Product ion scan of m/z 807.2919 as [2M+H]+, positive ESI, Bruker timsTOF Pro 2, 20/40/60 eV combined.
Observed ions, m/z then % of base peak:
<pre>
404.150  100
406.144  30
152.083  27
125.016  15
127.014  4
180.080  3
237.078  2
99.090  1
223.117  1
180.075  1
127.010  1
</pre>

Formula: C19H22ClN5O3
Smiles: O=C(Cn1nc2n(c1=O)CCCC2)N1CCN(Cc2ccc(Cl)cc2)C(=O)C1
